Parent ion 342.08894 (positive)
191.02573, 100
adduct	[M+H]+
neutral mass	341.0819
candidate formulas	C18H16NO4P (-0.1 ppm), C19H16ClNO3 (-0.6 ppm), C10H9F6N7 (-2.0 ppm); 44 CHNOPSFCl formulas within 5 ppm
formula	C19H16ClNO3
smiles	c12cc(CNCc3ccc(-c4cccc(Cl)c4)o3)ccc1OCO2
instrument	Orbitrap ID-X
collision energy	NCE 20
